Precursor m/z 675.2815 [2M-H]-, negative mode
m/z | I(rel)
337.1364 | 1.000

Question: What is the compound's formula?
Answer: C17H20F2N2O3
Question: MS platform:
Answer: Bruker timsTOF Pro 2
Question: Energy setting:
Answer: 20/40/60 eV combined
Question: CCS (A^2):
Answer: 244.8
